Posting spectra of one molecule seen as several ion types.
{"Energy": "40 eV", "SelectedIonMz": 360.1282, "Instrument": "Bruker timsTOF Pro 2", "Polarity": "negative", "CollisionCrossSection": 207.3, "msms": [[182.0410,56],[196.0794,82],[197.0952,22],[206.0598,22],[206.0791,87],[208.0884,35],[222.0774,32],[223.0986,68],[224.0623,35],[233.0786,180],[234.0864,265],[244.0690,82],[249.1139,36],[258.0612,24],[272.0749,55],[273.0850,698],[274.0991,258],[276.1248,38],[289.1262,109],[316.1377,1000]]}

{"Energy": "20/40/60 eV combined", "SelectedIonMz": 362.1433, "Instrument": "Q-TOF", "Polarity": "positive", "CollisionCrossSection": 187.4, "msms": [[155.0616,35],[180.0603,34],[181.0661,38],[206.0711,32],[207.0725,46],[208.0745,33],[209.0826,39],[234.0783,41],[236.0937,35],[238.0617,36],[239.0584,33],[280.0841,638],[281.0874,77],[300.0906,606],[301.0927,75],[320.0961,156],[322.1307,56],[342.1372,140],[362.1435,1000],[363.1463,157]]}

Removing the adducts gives 361.1355 from 360.1282 as [M-H]-; 361.1360 from 362.1433 as [M+H]+.
1. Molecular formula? C17H17F2N5O2
2. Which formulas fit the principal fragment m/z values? from the [M+H]+ precursor, 342.1372 C17H17FN5O2+, 322.1307 C17H16N5O2+, 320.0961 C14H12F2N5O2+, 300.0906 C14H11FN5O2+, 280.0841 C14H10N5O2+
3. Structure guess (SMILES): CC(C)n1ncc2c(C(=O)O)cc(C=Cc3cn(C)nc3C(F)F)nc21
